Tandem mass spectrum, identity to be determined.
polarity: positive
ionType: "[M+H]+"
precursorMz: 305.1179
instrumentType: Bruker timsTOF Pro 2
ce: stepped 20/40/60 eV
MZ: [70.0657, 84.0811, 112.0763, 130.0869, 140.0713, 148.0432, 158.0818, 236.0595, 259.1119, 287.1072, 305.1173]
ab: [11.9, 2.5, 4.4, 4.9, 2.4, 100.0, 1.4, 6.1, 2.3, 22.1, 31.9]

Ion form [M+H]+; neutral M computed as 305.1179 - 1.0073 = 304.1106.
formula_candidates=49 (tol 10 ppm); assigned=C12H20N2O5S; error=+4.4 ppm; rdbe=4
Peak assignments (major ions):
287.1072 C12H19N2O4S+, loss of water (H2O)
148.0432 C5H10NO2S+, loss of C7H11NO3
130.0869 C6H12NO2+, loss of C6H9NO3S
112.0763 C6H10NO+, loss of C6H11NO4S
70.0657 C4H8N+, loss of C8H13NO5S; pyrrolinium (proline/pyrrolidine immonium)
Substructures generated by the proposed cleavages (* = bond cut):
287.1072 *C(=O)C1CCCN(C(=O)C2CCCN2S(C)(=O)=O)C1
148.0432 *C1CCCN1S(C)(=O)=O
130.0869 *N1CCCC(C(=O)O)C1
70.0657 *C1CCCN1*
Solution: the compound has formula C12H20N2O5S and SMILES CS(=O)(=O)N1CCCC1C(=O)N1CCCC(C(=O)O)C1.
